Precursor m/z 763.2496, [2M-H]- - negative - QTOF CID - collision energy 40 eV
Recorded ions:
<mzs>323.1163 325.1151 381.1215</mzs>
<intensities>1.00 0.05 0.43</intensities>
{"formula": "C18H23ClN2O5", "fragments": "381.1215 C18H22ClN2O5-; 323.1163 C16H20ClN2O3-", "groups": "carboxylic acid, amide, tertiary amine, benzene ring, morpholine, aryl chloride", "smiles": "O=C(O)COc1ccc(NC(=O)C2COCCN2C2CCCC2)cc1Cl"}
